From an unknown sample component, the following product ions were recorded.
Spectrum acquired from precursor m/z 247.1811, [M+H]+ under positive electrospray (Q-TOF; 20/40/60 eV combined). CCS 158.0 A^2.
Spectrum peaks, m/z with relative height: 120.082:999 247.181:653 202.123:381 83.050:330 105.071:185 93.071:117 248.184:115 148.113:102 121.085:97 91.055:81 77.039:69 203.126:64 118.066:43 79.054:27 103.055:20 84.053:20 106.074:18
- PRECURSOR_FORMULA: C15H23N2O+
- Which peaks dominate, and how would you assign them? 202.123 C13H16NO+, 148.113 C10H14N+, 120.082 C8H10N+, 105.071 C8H9+, 93.071 C7H9+, 91.055 C7H7+, 83.050 C5H7O+, 77.039 C6H5+
- Losses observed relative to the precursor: C2H7N (dimethylamine or ethylamine) to 202.123
- Composition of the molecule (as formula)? C15H22N2O
- Connectivity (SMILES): CC1CC1C(=O)NCc1ccccc1CN(C)C
